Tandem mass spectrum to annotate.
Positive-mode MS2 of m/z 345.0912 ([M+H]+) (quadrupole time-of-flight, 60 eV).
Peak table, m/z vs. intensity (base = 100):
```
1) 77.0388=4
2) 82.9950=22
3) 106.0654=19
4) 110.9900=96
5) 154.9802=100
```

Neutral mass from [M+H]+: 345.0912 - 1.0073 = 344.0839 Da.
formula_candidates=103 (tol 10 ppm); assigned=C17H16N2O4S; error=+2.5 ppm; rdbe=11
Reading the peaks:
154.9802 C6H3O3S+, loss of C11H14N2O
110.9900 C5H3OS+, loss of C12H14N2O3
106.0654 C7H8N+, loss of C10H9NO4S
82.9950 C4H3S+, loss of C13H14N2O4
77.0388 C6H5+, loss of C11H12N2O4S; phenyl
Substructure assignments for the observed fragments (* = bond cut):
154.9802 *C(=O)c1ccc(C(=O)O)s1
106.0654 *CN(*)c1ccccc1
82.9950 *c1ccc(*)s1
77.0388 *c1ccccc1
Solution: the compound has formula C17H16N2O4S and SMILES CN(C(=O)c1ccc(C(=O)O)s1)C1CCN(c2ccccc2)C1=O.
This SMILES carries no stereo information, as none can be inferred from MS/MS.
